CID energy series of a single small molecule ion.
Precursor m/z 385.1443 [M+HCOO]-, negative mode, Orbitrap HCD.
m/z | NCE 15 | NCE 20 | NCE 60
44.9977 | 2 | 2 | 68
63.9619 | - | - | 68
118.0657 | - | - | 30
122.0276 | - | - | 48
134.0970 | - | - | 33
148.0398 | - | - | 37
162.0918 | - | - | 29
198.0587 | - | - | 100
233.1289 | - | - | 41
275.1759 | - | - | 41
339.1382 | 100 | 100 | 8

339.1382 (C16H23N2O4S-) dominates at low energy and 198.0587 (C9H12NO2S-) at high energy.
formula	C16H24N2O4S
smiles	CC(C)NS(=O)(=O)c1ccc(C(=O)N2CCC(C)C(O)C2)cc1
